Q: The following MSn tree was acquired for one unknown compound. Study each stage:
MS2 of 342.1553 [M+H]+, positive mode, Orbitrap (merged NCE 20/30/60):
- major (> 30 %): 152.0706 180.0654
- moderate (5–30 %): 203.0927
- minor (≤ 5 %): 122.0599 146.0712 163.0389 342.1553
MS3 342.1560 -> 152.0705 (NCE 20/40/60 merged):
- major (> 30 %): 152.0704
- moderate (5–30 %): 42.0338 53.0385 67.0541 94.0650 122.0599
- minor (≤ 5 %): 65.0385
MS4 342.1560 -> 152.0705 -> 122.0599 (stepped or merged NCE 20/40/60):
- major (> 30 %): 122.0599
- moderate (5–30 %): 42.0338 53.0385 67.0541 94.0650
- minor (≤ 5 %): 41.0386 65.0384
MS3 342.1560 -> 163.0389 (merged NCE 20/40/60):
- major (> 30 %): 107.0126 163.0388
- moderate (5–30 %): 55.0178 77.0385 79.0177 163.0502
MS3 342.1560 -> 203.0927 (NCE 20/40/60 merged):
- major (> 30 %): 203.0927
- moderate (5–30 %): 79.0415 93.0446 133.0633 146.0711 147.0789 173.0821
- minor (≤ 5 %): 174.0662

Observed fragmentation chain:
C17H20N5O3+ -(C9H10N4O)-> C8H10NO2+ -(CH2O)-> C7H8NO+
C17H20N5O3+ -(C8H13N5)-> C9H7O3+
C17H20N5O3+ -(C7H9NO2)-> C10H11N4O+
Formula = C17H19N5O3
Smiles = COc1cn(CC(=O)NCCc2nnc3ccccn23)c(C)cc1=O
